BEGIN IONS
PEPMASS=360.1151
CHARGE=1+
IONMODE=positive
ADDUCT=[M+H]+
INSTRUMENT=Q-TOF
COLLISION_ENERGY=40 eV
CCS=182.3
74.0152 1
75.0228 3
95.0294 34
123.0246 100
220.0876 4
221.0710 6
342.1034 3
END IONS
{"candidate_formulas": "C14H19F5NO2P (+1.3 ppm), C21H14FN3O2 (+2.3 ppm), C16H12F3N7 (-7.8 ppm), C14H19FN3O5P (+8.9 ppm); 95 CHNOPSFCl formulas within 10 ppm", "formula": "C21H14FN3O2", "fragments": "342.1034 C21H13FN3O+, 221.0710 C14H9N2O+, 123.0246 C7H4FO+, 95.0294 C6H4F+", "smiles": "O=C(Nc1ccccc1-c1nc2ccccc2[nH]c1=O)c1cccc(F)c1"}
